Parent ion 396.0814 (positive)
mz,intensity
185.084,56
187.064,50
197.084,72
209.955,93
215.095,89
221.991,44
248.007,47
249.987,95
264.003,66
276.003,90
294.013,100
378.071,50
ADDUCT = [M+H]+
NEUTRAL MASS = 395.0732
FORMULA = C18H22BrNO4
RDBE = 8
SMILES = CC(C)(CC(=O)N1CC2(CCOCC2)c2ccc(Br)cc21)C(=O)O
INSTRUMENT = Bruker timsTOF Pro 2
COLLISION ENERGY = 40 eV
CCS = 186.1
